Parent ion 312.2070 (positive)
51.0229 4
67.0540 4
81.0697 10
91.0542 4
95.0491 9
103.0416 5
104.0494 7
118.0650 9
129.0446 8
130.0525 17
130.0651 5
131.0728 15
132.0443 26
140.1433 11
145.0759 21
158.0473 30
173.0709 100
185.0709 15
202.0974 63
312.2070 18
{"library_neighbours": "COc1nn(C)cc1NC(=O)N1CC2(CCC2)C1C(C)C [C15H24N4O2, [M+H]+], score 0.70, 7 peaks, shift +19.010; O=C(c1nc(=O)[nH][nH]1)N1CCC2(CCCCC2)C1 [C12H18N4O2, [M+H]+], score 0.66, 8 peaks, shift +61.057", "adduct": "[M+H]+", "candidate_formulas": "C19H25N3O (-0.1 ppm), C9H23F2N9O (+1.2 ppm), C16H26FN3O2 (-3.8 ppm), C14H25F4N3 (+4.1 ppm); 7 CHNOPSFCl formulas within 5 ppm", "formula": "C19H25N3O", "fragments": "202.0974 C11H12N3O+; 173.0709 C10H9N2O+; 158.0473 C9H6N2O+", "rdbe": "9", "smiles": "Cn1ccc2ccc(NC(=O)N3CC4CCCCCCC43)cc21", "instrument": "Orbitrap ID-X, MSn scans merged into one pseudo-MS2", "collision_energy": "NCE 20/30/40/60 merged"}
